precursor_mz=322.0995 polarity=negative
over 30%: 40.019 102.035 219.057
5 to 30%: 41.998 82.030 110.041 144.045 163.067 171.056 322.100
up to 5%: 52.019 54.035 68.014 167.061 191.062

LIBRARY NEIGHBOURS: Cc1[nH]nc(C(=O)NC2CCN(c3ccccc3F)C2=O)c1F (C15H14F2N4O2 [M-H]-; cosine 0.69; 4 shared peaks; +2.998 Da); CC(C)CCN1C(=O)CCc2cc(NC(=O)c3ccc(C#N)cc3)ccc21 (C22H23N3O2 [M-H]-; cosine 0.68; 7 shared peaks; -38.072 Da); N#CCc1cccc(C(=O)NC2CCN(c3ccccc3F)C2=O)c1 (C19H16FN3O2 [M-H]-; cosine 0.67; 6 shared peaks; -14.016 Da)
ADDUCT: [M-H]-
NEUTRAL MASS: 323.1070
FORMULA: C18H14FN3O2
FRAGMENTS: 219.057 C11H8FN2O2-, 171.056 C10H7N2O-, 163.067 C9H8FN2-, 102.035 C7H4N-, 40.019 C2H2N-
DIAGNOSTIC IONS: 41.998 = cyanate
GROUPS: amide, lactam, nitrile, benzene ring, aryl fluoride
NAME: 4-cyano-N-[1-(4-fluorophenyl)-2-oxopyrrolidin-3-yl]benzamide
SMILES: N#Cc1ccc(C(=O)NC2CCN(c3ccc(F)cc3)C2=O)cc1
INSTRUMENT: Orbitrap ID-X, MSn scans merged into one pseudo-MS2
COLLISION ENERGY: NCE 20/40/45/60 merged
